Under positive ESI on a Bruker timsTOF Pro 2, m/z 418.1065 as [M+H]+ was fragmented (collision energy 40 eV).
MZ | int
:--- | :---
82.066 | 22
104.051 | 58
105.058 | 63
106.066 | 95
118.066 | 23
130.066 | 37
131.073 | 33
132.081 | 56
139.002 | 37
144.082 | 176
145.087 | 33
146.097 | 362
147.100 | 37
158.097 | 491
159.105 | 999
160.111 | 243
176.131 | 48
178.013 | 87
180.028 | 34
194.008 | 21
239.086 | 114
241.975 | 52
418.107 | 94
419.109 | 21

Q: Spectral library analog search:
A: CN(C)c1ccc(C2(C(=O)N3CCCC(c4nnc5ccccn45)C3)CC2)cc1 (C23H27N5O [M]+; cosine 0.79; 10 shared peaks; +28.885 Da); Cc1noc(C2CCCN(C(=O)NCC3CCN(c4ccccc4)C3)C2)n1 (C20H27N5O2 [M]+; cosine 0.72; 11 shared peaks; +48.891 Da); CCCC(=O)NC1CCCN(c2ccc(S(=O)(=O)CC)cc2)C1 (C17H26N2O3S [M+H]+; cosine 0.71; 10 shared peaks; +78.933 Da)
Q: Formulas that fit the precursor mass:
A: C15H23F3NO5PS (+1.3 ppm), C20H20FN3O2S2 (+2.7 ppm), C25H14F3NO2 (+3.7 ppm), C14H16F5N3O6 (+7.9 ppm), C13H25Cl2F4N3OS (-9.4 ppm); 216 CHNOPSFCl formulas within 10 ppm
Q: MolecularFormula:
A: C20H20FN3O2S2
Q: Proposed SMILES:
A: c1(-c2ccc(F)cc2)nc(S(=O)(=O)NCC2CCN(c3ccccc3)C2)cs1
